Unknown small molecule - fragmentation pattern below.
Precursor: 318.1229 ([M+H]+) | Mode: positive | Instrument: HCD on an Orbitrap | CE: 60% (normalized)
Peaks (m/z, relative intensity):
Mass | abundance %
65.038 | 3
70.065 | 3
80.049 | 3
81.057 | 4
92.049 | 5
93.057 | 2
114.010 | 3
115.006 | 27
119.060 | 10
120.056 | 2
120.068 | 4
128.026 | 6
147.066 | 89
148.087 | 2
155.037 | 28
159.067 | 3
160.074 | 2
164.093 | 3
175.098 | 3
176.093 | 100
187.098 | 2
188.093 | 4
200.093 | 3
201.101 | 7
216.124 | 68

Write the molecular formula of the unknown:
C14H16ClN7
Annotated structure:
Cc1nc(N2CC(Cn3cc(Cl)cn3)C2)c2cnn(C)c2n1
